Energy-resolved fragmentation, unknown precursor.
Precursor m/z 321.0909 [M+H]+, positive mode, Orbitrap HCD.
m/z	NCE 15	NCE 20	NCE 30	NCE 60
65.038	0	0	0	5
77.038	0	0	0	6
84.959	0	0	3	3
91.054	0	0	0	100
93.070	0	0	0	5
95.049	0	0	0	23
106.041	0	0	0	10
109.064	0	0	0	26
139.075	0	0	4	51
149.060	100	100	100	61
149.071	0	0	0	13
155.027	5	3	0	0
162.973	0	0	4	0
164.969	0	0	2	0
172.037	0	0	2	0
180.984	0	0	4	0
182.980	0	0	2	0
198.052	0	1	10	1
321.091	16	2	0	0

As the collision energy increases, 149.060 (C9H9O2+) gives way to 91.054 (C7H7+) as the dominant ion.
Which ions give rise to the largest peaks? 149.060 C9H9O2+, 109.064 C7H9O+, 106.041 C7H6O+, 91.054 C7H7+. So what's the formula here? C15H16N2O4S. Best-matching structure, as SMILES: COc1cc(C(=O)NCc2nc(C)c(C(=O)O)s2)ccc1C.
